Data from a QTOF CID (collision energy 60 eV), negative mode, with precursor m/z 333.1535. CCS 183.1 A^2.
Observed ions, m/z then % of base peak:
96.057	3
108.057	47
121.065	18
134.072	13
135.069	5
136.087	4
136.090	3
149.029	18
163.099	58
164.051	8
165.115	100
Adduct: [M-H]-
Formula: C17H20F2N4O
Smiles: Cc1nc(C2CCN(C(=O)C(C)c3c(F)cccc3F)CC2)n[nH]1
Name: 2-(2,6-difluorophenyl)-1-[4-(5-methyl-1H-1,2,4-triazol-3-yl)piperidin-1-yl]propan-1-one
